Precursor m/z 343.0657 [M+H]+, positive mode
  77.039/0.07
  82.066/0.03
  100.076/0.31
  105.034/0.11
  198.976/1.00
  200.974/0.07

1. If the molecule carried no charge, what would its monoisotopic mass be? 342.0579
2. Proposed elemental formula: C14H19BrN2O3
3. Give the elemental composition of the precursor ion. C14H20BrN2O3+
4. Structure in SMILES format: COc1ccc(CNC(=O)C2NCCOC2C)cc1Br
5. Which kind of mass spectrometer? Bruker timsTOF Pro 2
6. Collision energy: 40 eV
7. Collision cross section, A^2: 178.2
